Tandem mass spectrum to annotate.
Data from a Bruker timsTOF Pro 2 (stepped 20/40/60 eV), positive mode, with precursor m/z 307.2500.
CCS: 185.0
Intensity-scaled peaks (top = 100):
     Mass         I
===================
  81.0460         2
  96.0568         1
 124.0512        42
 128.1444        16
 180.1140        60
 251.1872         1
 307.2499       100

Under [M+H]+, neutral M equals 307.2500 - 1.0073 = 306.2427 Da.
Filtering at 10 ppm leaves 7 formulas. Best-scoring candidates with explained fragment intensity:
C14H31FN4O2 -1.2 ppm, 16%
C17H30N4O +2.5 ppm, 100%
C10H27FN10 +7.5 ppm, 63%
Anyone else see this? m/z 124.0512 fits C5H6N3O+ from C17H30N4O but nothing from C10H27FN10.
Highest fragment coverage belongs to C17H30N4O, which deviates by +2.5 ppm and has RDBE 5.
Sub-formulas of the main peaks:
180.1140 C9H14N3O+, loss of C8H17N
128.1444 C8H18N+, loss of C9H13N3O
124.0512 C5H6N3O+, loss of C12H25N
Explained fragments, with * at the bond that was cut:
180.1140 *C(=O)Nc1cnn(CC(C)C)c1C
128.1444 *N1CCCC(C)(C)CC1
124.0512 *C(=O)Nc1cnn(*)c1C
Structure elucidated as Cc1c(NC(=O)N2CCCC(C)(C)CC2)cnn1CC(C)C; its formula is C17H30N4O.
